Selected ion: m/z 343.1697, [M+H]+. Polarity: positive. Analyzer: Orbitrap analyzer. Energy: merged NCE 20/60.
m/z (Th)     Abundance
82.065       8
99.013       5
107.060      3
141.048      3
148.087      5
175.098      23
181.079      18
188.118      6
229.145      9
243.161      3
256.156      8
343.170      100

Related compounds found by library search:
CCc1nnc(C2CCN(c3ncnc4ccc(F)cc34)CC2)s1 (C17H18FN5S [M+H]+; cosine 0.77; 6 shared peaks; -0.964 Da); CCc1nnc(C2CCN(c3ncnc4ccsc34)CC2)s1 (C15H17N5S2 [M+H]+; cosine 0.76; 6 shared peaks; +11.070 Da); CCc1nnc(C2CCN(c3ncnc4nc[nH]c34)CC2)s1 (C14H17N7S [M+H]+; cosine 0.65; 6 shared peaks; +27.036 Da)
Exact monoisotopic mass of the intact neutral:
342.1627
Q: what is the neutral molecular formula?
C17H22N6S
Annotate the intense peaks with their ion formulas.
229.145 C13H17N4+; 188.118 C11H14N3+; 181.079 C9H13N2S+; 175.098 C9H11N4+; 148.087 C8H10N3+; 82.065 C5H8N+
What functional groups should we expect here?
piperidine, pyrazole, pyrimidine
Propose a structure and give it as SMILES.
CCc1nnc(C2CCN(c3cc(C)nc4cc(C)nn34)CC2)s1
